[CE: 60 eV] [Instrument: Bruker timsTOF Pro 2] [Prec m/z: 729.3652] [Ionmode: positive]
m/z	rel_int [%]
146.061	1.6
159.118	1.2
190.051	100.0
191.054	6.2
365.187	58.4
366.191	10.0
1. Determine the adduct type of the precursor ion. [2M+H]+
2. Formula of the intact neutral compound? C22H24N2O3
3. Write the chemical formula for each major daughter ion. 365.187 C22H25N2O3+; 190.051 C10H8NO3+
4. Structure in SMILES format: Cc1cc(C)cc(C2CCN(C(=O)c3ccc(N4CCOC4=O)cc3)C2)c1
